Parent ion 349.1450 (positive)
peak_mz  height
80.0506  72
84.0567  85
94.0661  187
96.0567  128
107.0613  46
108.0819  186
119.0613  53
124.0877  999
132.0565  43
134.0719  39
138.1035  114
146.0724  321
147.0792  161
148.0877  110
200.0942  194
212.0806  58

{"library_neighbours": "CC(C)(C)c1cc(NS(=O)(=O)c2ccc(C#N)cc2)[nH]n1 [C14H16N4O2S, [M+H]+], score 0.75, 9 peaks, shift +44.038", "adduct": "[M+H]+", "candidate_formulas": "C15H20N6O2S (+2.5 ppm), C11H25FN2O7S (+3.1 ppm), C13H22FN4O4P (+4.2 ppm), C17H26F2OS2 (-4.6 ppm), C8H23ClFN8O2P (+6.6 ppm); 80 CHNOPSFCl formulas within 10 ppm", "formula": "C15H20N6O2S", "groups": "sulfonamide; pyridine; pyrazole", "name": "N-(3-tert-butyl-1H-pyrazol-5-yl)-1,3-dimethyl-1H-pyrazolo[3,4-b]pyridine-5-sulfonamide", "smiles": "Cc1nn(C)c2ncc(S(=O)(=O)Nc3cc(C(C)(C)C)n[nH]3)cc12", "instrument": "Bruker timsTOF Pro 2", "collision_energy": "60 eV", "ccs": "190.9"}
